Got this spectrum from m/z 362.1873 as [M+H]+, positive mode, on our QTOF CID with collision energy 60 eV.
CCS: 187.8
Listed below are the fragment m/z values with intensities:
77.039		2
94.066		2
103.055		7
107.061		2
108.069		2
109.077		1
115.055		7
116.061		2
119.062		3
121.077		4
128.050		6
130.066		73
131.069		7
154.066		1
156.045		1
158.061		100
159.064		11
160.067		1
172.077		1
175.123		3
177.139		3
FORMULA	C22H23N3O2
SMILES	O=C(Cc1cc2ccccc2[nH]c1=O)Nc1ccccc1N1CCCCC1
